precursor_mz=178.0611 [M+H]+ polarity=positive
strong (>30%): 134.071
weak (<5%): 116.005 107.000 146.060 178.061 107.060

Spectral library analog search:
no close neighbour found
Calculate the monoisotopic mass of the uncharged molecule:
177.0538
Candidate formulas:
C8H7N3O2 (0.0 ppm)
Molecular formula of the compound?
C8H7N3O2
Key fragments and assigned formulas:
134.071 C7H8N3+
Proposed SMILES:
Cc1cn2ccnc(C(=O)O)c2n1
Instrument:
Orbitrap ID-X
Which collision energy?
NCE 20%
